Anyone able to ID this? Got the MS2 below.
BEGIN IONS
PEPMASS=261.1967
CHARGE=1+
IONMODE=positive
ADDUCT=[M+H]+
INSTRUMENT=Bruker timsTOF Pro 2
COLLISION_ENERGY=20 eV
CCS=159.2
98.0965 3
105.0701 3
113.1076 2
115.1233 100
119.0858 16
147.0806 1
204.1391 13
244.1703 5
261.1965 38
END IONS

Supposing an [M+H]+ ion, M works out to 261.1967 - 1.0073 = 260.1894 Da.
We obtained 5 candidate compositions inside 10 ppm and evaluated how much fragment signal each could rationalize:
C16H24N2O +2.2 ppm, 100%
C13H25FN2O2 -2.2 ppm, 73%
C9H21FN8 +8.1 ppm, 73%
Going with C16H24N2O here - most fragments fit it, +2.2 ppm off, RDBE 6.
Observed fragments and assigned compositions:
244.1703 C16H22NO+, loss of ammonia (H3N)
204.1391 C13H18NO+, loss of C3H7N
119.0858 C9H11+, loss of C7H14N2O
115.1233 C6H15N2+, loss of C10H10O
105.0701 C8H9+, loss of C8H16N2O
Cleaved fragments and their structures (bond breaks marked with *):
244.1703 *C(C)CN(CC(*)C)C(=O)CCc1cccc(C)c1
119.0858 *CCc1cccc(C)c1
115.1233 *N1CC(C)NC(C)C1
105.0701 *Cc1cccc(C)c1
What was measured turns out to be C(=O)(CCc1cccc(C)c1)N1CC(C)NC(C)C1, i.e. C16H24N2O.
